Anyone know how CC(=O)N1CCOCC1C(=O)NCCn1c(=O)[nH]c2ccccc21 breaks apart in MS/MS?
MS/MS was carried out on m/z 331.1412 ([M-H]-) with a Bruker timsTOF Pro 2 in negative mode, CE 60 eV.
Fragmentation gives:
133.0409, 1.00 (C7H5N2O-); 132.0326, 0.08 (C7H4N2O-); 176.0830, 0.08 (C9H10N3O-); 159.0563, 0.04 (C9H7N2O-); 117.0450, 0.03 (C7H5N2-)
Ion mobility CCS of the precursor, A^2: 176.4
